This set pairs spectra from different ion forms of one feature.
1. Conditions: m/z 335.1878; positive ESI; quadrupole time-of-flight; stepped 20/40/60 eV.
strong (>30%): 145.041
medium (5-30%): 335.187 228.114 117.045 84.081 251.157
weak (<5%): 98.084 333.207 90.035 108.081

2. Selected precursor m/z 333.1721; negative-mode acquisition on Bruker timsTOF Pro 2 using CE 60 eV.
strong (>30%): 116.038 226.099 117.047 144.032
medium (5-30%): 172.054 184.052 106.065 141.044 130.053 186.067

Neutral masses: 334.1805 from 335.1878 as [M+H]+, 334.1794 from 333.1721 as [M-H]-.
Question: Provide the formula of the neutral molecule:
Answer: C20H22N4O
Question: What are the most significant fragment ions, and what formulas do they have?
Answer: from the [M+H]+ precursor, 228.114 C13H14N3O+; 145.041 C8H5N2O+; 117.045 C7H5N2+; 84.081 C5H10N+
Question: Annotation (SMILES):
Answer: CN(c1ccccc1)C1CCN(C(=O)c2c[nH]c3cccnc23)CC1
